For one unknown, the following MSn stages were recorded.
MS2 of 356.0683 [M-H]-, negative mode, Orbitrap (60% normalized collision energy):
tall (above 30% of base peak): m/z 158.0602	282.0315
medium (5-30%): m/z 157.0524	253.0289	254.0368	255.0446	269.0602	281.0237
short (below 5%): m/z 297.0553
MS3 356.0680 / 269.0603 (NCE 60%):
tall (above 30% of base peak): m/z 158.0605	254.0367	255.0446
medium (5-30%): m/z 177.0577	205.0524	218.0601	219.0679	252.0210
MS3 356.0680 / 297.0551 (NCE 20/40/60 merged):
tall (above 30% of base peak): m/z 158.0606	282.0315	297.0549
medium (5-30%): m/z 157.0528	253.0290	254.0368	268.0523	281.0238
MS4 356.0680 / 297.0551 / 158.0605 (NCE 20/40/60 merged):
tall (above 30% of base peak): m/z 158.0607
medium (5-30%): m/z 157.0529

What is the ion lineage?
C19H15ClNO4-, minus C2H3O2 gives C17H12ClNO2-, minus C7H4ClO gives C10H8NO-
Neutral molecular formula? C19H16ClNO4. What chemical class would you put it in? Indoles and derivatives / Benzoylindoles. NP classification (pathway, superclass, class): Alkaloids > Tryptophan alkaloids > Carboline alkaloids. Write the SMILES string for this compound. COc1ccc2c(c1)c(CC(=O)O)c(C)n2C(=O)c1ccc(Cl)cc1. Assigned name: indomethacin. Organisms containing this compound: Penicillium purpurogenum, Penicillium chrysogenum.
